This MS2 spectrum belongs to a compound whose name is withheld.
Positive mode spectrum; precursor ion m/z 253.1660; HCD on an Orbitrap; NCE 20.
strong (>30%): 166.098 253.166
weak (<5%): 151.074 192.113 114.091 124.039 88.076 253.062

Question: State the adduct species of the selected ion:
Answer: [M+H]+
Question: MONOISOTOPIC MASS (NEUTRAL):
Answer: 252.1586
Question: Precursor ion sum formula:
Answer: C12H21N4O2+
Question: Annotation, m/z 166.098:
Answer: C8H12N3O+
Question: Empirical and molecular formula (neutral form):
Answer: C12H20N4O2
Question: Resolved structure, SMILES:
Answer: COc1c(C)ncnc1N1CCN(CCO)CC1
